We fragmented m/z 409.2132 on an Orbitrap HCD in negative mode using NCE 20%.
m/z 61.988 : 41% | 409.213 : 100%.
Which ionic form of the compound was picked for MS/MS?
[M-H]-
Possible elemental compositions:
C16H31F5N2O4 (+0.2 ppm), C24H30N2O4 (-0.2 ppm), C17H30N8O2S (-1.9 ppm); 38 CHNOPSFCl formulas within 5 ppm
Q: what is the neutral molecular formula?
C24H30N2O4
SMILES:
CCOc1ccc(C2(CNC(=O)NC3CCc4c(O)cccc43)CCOCC2)cc1
